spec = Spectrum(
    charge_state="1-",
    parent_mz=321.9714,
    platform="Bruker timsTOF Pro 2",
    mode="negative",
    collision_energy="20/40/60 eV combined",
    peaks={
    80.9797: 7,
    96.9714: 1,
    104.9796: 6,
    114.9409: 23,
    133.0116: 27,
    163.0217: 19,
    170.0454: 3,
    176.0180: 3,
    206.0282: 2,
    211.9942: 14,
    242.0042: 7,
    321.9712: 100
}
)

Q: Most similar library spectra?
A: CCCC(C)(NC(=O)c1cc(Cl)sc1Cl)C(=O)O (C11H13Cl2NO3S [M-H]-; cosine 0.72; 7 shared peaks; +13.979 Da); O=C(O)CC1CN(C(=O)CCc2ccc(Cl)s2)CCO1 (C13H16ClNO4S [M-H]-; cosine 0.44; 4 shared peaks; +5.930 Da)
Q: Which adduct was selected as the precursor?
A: [M-H]-
Q: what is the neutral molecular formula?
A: C11H11Cl2NO4S
Q: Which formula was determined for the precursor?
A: C11H10Cl2NO4S-
Q: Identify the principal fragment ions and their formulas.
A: 242.0042 C10H9ClNO2S-; 211.9942 C9H7ClNOS-; 170.0454 C7H8NO4-; 114.9409 C4ClS-; 80.9797 C4HS-
Q: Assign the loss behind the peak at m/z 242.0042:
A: CHClO2
Q: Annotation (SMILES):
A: O=C(NC1(C(=O)O)CCOCC1)c1cc(Cl)sc1Cl
